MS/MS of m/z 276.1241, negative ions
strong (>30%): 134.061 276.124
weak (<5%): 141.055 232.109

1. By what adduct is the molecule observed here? [M-H]-
2. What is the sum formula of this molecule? C15H19NO4
3. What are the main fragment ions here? 134.061 C8H8NO-
4. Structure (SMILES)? Cc1ccc(C(=O)NC2(CC(=O)O)CCOCC2)cc1
5. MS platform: Orbitrap ID-X
6. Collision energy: 20% (normalized)
